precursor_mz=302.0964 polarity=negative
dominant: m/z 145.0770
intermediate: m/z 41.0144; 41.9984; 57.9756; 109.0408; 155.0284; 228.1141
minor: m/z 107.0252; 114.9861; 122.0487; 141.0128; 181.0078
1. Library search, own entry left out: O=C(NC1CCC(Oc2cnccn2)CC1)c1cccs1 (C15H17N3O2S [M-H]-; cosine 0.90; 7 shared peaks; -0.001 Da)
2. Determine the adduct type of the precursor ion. [M-H]-
3. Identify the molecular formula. C15H17N3O2S
4. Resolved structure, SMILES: Cc1ccc(C)c(NC(=O)CSc2nc(=O)cc(C)[nH]2)c1
5. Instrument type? Orbitrap ID-X, MSn scans merged into one pseudo-MS2
6. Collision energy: merged NCE 20/30/40/60
